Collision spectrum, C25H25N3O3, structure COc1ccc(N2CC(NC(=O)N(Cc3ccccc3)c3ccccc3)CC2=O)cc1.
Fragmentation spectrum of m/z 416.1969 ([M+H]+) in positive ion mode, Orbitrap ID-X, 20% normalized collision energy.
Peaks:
[91.0541,158] (C7H7+)
[184.1117,27] (C13H14N+)
[190.0860,1000] (C11H12NO2+)
[227.1178,920] (C14H15N2O+)
[280.1331,51] (C18H18NO2+)
[297.1596,136] (C18H21N2O2+)
[416.1961,238] (C25H26N3O3+)
